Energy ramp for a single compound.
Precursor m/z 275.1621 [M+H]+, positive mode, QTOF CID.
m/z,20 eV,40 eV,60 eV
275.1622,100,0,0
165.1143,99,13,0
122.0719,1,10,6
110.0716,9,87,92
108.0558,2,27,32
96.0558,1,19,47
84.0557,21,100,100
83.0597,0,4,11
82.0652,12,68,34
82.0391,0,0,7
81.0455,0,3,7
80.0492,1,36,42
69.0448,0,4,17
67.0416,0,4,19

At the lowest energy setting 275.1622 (C13H19N6O+) is the base peak; at the highest, 84.0557 (C3H6N3+) is.
1. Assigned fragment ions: 165.1143 C8H13N4+, 122.0719 C6H8N3+, 110.0716 C5H8N3+, 108.0558 C5H6N3+, 96.0558 C4H6N3+, 84.0557 C3H6N3+, 83.0597 C4H7N2+, 82.0652 C5H8N+
2. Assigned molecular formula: C13H18N6O
3. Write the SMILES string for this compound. c1c[nH]c(N2CCN(Cc3noc(C4CC4)n3)CC2)n1
4. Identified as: 1-[(5-cyclopropyl-1,2,4-oxadiazol-3-yl)methyl]-4-(1H-imidazol-2-yl)piperazine
